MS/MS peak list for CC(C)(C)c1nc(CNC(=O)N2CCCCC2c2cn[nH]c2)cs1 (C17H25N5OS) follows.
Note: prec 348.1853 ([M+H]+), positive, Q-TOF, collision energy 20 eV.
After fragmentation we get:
DOMINANT: 348.1860 / 197.0750 / 171.0960 / 152.1192
INTERMEDIATE: 199.0721 / 178.0979 / 154.0692
MINOR: 173.0915
